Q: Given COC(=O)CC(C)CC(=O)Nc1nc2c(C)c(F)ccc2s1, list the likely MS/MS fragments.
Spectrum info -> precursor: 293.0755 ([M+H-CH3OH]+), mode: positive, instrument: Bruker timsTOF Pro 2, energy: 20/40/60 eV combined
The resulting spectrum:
293.0782 (999), 183.0393 (881), 181.0164 (195), 168.0179 (168), 69.0348 (152), 182.0074 (80), 186.0401 (74), 185.0341 (72)
Collision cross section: 157.8
